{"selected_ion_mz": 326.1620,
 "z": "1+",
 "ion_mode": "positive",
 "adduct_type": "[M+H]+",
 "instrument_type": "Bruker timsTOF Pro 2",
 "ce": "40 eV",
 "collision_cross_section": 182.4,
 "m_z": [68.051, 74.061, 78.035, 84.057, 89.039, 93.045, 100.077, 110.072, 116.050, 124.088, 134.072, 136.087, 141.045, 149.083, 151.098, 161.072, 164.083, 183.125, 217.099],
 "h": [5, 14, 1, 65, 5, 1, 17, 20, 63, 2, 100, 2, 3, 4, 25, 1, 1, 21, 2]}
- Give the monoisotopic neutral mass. 325.1539
- Empirical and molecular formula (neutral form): C17H19N5O2
- Give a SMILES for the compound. COC1CC(c2nc(C)n[nH]2)N(C(=O)Cc2ccc(C#N)cc2)C1
